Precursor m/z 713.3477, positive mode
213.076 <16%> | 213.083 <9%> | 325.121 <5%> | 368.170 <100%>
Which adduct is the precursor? [2M+Na]+. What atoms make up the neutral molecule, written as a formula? C17H23N5O3. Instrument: Bruker timsTOF Pro 2. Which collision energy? 60 eV. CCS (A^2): 261.7.
